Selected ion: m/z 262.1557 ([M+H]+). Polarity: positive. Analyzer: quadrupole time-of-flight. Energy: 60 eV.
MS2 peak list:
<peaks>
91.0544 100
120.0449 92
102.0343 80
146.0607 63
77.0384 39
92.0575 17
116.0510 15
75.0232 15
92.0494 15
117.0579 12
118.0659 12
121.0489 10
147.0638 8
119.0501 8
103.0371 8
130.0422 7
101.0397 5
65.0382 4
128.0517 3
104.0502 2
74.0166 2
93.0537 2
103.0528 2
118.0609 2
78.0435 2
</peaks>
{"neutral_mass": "261.1477", "precursor_ion": "C14H20N3O2+", "fragments": "120.0449 C7H6NO+, 102.0343 C7H4N+, 91.0544 C7H7+", "diagnostic_ions": "77.0384 = phenyl", "formula": "C14H19N3O2", "rdbe": "7", "groups": "amide; tertiary amine; nitrile; benzene ring", "smiles": "CC(C)N(CCOc1ccccc1C#N)CC(N)=O"}
